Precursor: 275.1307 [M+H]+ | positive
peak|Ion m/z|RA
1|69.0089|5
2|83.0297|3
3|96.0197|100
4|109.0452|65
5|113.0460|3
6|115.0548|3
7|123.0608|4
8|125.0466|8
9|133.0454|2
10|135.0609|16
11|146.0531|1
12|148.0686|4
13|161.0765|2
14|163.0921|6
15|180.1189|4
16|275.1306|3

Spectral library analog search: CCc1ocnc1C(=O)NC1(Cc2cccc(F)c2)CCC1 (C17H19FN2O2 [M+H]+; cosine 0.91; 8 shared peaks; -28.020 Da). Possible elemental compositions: C16H19ClN2 (-0.9 ppm), C14H15FN4O (+1.6 ppm), C13H22O4S (-1.7 ppm), C9H21F2N2O3P (-8.6 ppm); 21 CHNOPSFCl formulas within 10 ppm. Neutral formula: C14H15FN4O. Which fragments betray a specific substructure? 109.0452 = fluorobenzyl. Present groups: amide; benzene ring; pyrrolidine; aryl fluoride. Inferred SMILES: O=C(c1nc[nH]n1)N1CCC(Cc2ccc(F)cc2)C1. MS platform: Bruker timsTOF Pro 2. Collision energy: 40 eV. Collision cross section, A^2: 161.0.
